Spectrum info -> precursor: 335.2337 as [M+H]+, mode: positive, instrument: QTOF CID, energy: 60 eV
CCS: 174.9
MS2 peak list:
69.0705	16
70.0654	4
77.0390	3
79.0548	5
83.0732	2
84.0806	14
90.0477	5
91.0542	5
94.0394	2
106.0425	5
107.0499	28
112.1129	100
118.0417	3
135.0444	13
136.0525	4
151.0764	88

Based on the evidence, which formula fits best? C19H30N2O3
Candidate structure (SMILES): COc1ccc(CCC(=O)N(C)C2CCN(C)C(C)C2)cc1OC
